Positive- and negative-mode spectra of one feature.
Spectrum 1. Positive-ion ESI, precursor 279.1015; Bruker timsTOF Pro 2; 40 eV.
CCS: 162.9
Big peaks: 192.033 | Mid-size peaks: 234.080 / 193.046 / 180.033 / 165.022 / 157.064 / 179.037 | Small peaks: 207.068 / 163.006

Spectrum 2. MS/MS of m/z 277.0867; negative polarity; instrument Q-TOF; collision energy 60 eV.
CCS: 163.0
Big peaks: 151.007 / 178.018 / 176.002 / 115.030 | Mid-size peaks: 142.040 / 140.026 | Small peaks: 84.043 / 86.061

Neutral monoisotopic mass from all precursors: 278.0942 from 279.1015 as [M+H]+; 278.0940 from 277.0867 as [M-H]-.
FORMULA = C13H15ClN4O
FRAGMENTS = from the [M+H]+ precursor, 234.080 C12H13ClN3+; 192.033 C9H7ClN3+; 180.033 C8H7ClN3+; 165.022 C8H6ClN2+; 163.006 C8H4ClN2+
SMILES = CC(C)(CNc1ncnc2cc(Cl)ccc12)C(N)=O
